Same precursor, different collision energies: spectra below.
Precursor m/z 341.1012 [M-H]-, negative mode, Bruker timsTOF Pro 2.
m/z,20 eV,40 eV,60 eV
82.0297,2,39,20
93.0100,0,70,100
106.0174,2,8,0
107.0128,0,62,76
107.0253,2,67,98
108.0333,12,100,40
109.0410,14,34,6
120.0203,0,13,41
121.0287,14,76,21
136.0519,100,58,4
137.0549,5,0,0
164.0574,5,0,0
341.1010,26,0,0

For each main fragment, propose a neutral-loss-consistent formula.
121.0287 C7H5O2-, 108.0333 C3H2N5-
Write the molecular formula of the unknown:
C15H14N6O4
Translate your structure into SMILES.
COC(=O)c1ccc(NC(=O)Cn2nnc3c(cnn3C)c2=O)cc1
